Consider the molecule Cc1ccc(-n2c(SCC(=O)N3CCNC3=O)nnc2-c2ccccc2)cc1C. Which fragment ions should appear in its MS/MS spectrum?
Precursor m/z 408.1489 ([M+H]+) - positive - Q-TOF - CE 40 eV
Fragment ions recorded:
{"productMz": [103.055,105.034,127.051,131.061,159.056,282.107,294.106,322.101], "rel_int": [248,301,534,278,222,379,264,1000], "assignment": ["C8H7+","","C5H7N2O2+","","","C16H16N3S+","C17H16N3S+","C18H16N3OS+"]}
Ion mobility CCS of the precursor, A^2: 200.6
